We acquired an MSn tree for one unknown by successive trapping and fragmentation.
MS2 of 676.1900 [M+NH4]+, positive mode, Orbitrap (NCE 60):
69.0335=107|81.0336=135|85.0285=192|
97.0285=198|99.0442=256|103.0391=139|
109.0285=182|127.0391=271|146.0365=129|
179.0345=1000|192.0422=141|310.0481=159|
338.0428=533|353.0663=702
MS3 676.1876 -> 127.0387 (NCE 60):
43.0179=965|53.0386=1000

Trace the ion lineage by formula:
C31H34NO16+ -(C25H27NO13)-> C6H7O3+
Which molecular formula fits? C31H30O16. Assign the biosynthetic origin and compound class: Shikimates and Phenylpropanoids / Coumarins. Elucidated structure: c1cc(=O)oc2cc(Oc3cc4cc(OC)c(OC5OC(COC(=O)CC(C)(O)CC(=O)O)C(O)C(O)C5O)cc4oc3=O)ccc12. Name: HY-N8128.
